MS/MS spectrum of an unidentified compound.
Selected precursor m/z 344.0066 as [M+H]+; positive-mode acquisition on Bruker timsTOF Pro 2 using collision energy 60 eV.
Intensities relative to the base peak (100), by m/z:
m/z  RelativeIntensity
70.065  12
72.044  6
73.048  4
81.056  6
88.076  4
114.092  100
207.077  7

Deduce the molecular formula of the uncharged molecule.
C12H14BrN3O2S
Proposed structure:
C=CCN(CCO)Cc1nc(-c2cc(Br)cs2)no1
